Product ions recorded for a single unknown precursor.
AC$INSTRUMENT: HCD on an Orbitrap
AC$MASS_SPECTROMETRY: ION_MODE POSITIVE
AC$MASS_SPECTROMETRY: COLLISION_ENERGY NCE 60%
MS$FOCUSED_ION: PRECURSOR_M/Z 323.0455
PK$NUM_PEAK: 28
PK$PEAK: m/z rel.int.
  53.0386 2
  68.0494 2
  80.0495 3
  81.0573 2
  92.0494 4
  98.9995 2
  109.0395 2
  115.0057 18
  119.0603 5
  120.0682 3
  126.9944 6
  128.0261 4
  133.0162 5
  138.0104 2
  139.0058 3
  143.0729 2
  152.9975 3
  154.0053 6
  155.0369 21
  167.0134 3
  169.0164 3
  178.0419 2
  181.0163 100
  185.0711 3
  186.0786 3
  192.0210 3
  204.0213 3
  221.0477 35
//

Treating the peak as [M+H]+ leaves a neutral of 323.0455 - 1.0073 = 322.0382 Da.
Got 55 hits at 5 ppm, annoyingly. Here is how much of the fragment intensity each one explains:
C12H8ClFN6O2 +0.3 ppm, 100%
C11H8FN6O3P +0.8 ppm, 100%
C13H12ClN4O2P -1.3 ppm, 100%
C14H12Cl2N4O -1.8 ppm, 100%
Coverage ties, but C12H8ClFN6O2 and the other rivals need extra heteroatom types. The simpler C14H12Cl2N4O is right (-1.8 ppm; RDBE 10).
Here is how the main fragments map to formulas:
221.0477 C11H10ClN2O+, loss of C3H3ClN2
181.0163 C8H6ClN2O+, loss of C6H7ClN2
155.0369 C7H8ClN2+, loss of C7H5ClN2O
154.0053 C7H5ClNO+, loss of C7H8ClN3
139.0058 C6H4ClN2+, loss of C8H9ClN2O
128.0261 C6H7ClN+, loss of C8H6ClN3O
119.0603 C7H7N2+, loss of C7H6Cl2N2O
115.0057 C4H4ClN2+, loss of C10H9ClN2O
92.0494 C6H6N+, loss of C8H7Cl2N3O
Cleavage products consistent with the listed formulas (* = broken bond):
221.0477 *CC1CN(c2nc3cc(Cl)ccc3o2)C1
155.0369 *CC(C*)Cn1cc(Cl)cn1
154.0053 *c1nc2cc(Cl)ccc2o1
115.0057 *Cn1cc(Cl)cn1
The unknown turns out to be 5-chloro-2-{3-[(4-chloro-1H-pyrazol-1-yl)methyl]azetidin-1-yl}-1,3-benzoxazole; its formula is C14H12Cl2N4O and its SMILES is Clc1ccc2oc(N3CC(Cn4cc(Cl)cn4)C3)nc2c1.
